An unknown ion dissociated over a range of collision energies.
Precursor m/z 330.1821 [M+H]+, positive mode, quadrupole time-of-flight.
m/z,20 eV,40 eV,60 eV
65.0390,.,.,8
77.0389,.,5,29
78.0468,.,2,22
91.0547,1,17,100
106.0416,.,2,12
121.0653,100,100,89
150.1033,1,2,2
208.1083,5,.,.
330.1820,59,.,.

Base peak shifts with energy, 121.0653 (C8H9O+) first, then 91.0547 (C7H7+) at the top of the ramp.
fragments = 121.0653 C8H9O+, 106.0416 C5H4N3+, 91.0547 C7H7+, 78.0468 C6H6+, 77.0389 C6H5+
formula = C18H23N3O3
smiles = COc1cccc(COCC(=O)N2CCCC(c3ccn[nH]3)C2)c1
name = 2-[(3-methoxyphenyl)methoxy]-1-[3-(1H-pyrazol-5-yl)piperidin-1-yl]ethan-1-one
